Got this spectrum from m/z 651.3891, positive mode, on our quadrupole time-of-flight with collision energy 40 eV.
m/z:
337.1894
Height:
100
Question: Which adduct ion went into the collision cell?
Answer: [2M+Na]+
Question: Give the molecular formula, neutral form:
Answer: C19H26N2O2
Question: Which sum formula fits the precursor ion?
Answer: C38H52N4NaO4+
Question: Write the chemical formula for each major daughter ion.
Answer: 337.1894 C19H26N2NaO2+
